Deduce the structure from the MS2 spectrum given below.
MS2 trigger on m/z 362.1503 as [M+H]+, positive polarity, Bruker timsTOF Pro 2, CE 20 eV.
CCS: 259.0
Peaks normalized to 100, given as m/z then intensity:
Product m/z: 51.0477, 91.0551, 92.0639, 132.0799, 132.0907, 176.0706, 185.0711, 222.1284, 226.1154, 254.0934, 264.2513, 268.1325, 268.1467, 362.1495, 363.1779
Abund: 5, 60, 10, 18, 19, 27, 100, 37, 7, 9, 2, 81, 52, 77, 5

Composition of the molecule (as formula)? C21H19N3O3
Give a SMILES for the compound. O=C(O)C1Cc2ccccc2CN1C(=O)c1cnn(Cc2ccccc2)c1
